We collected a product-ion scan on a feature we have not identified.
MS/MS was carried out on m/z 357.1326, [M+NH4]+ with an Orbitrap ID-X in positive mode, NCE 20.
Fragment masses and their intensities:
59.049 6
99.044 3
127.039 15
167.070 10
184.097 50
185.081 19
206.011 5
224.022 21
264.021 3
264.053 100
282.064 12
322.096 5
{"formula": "C12H21NO8S", "smiles": "CC1(C)OC2C3OC(C)(C)OC3COC2(COS(N)(=O)=O)O1", "name": "topiramate"}
